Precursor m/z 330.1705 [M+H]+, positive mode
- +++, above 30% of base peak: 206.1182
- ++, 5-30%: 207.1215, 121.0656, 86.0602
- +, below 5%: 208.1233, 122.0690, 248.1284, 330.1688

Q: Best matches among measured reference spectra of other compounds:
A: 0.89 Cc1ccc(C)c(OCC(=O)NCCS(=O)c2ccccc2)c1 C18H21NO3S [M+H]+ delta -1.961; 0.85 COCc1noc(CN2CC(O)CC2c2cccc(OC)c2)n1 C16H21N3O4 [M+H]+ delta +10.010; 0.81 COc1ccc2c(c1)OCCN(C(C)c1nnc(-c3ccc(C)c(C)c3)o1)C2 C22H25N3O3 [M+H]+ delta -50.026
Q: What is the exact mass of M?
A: 329.1627
Q: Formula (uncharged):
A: C19H23NO4
Q: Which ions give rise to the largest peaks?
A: 206.1182 C12H16NO2+, 121.0656 C8H9O+, 86.0602 C4H8NO+
Q: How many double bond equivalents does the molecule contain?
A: 9
Q: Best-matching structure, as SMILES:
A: COc1ccc(CCC(=O)N2CCOCC2c2ccc(C)o2)cc1
Q: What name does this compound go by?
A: 3-(4-methoxyphenyl)-1-[3-(5-methylfuran-2-yl)morpholin-4-yl]propan-1-one
Q: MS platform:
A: Bruker timsTOF Pro 2
Q: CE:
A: 20 eV
Q: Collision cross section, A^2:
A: 178.6
